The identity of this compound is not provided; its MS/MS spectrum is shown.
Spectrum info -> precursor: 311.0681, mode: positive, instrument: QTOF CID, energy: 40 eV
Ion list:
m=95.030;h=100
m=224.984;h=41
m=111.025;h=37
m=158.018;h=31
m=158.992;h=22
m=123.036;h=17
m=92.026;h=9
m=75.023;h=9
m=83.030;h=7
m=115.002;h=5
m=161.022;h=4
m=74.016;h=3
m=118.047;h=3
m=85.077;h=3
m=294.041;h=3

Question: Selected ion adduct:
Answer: [M+H]+
Question: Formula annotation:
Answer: C11H13F3N2O3S
Question: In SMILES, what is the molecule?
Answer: NC1CCN(S(=O)(=O)c2ccccc2OC(F)(F)F)C1
Question: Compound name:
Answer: 1-[2-(trifluoromethoxy)benzenesulfonyl]pyrrolidin-3-amine
